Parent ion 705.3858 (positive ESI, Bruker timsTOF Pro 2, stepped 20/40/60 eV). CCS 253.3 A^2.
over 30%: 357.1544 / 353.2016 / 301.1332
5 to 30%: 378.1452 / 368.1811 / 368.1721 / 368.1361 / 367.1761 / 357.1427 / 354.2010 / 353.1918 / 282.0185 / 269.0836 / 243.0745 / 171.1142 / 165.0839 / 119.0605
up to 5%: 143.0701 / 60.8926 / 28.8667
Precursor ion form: [2M+H]+
exact_mass_neutral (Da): 352.1899
Proposed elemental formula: C20H24N4O2
What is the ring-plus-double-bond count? 11
Translate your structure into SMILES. Cc1ccc(C(=O)N2CCC(NC(=O)C(C)c3cncnc3)CC2)cc1
